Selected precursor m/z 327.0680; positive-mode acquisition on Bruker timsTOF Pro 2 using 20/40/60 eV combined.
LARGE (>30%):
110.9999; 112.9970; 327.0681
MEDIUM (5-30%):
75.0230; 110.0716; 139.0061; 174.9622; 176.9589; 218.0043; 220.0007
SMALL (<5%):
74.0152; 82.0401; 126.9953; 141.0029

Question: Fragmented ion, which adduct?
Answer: [M+H]+
Question: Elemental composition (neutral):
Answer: C13H15ClN4O2S
Question: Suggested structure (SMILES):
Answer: O=S(=O)(NCCn1cnnc1C1CC1)c1ccccc1Cl
